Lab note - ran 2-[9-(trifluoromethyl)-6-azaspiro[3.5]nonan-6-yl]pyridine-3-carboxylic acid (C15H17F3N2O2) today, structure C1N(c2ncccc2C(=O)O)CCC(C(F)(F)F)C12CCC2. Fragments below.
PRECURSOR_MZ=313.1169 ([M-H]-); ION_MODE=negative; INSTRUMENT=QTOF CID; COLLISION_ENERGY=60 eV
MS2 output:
+++ [> 30 %]: 116.050 [C8H6N-] 117.044 [C7H5N2-] 119.061 [C7H7N2-] 155.062 [C10H7N2-] 193.074 203.101
++ [5–30 %]: 68.997 130.053 [C8H6N2-] 159.095 180.067 181.077 [C12H9N2-] 193.078
